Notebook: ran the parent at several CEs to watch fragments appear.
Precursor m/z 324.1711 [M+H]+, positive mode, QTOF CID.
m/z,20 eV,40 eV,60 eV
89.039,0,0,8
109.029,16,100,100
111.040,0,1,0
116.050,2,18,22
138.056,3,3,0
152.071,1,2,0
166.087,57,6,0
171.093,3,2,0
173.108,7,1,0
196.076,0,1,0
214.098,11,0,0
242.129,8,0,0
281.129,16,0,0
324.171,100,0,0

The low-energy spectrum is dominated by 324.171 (C19H22N3O2+), the high-energy spectrum by 109.029 (C6H5O2+).
Fragmentation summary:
281.129 C17H17N2O2+; 214.098 C12H12N3O+; 166.087 C9H12NO2+; 116.050 C8H6N+; 109.029 C6H5O2+
Anyone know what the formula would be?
C19H21N3O2
Can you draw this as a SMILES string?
O=C(c1ccc(C)o1)N1CCCN(Cc2ccc(C#N)cc2)CC1
